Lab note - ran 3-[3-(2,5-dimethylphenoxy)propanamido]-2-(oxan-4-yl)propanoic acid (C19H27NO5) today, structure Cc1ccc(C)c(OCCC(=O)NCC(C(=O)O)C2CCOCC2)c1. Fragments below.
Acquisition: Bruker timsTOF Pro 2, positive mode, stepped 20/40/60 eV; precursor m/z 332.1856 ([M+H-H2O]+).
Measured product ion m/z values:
m/z:67.0540 | i:66
m/z:77.0383 | i:112
m/z:79.0545 | i:91
m/z:91.0540 | i:55
m/z:93.0701 | i:79
m/z:95.0494 | i:1000
m/z:95.0859 | i:78
m/z:97.0648 | i:93
m/z:103.0546 | i:39
m/z:105.0701 | i:241
m/z:112.0764 | i:52
m/z:121.0645 | i:40
m/z:135.0804 | i:258
m/z:139.0762 | i:443
m/z:156.1033 | i:45
m/z:157.0883 | i:97
m/z:166.0866 | i:109
m/z:177.0918 | i:439
m/z:206.1178 | i:87
m/z:332.1865 | i:147
Ion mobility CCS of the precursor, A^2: 183.9
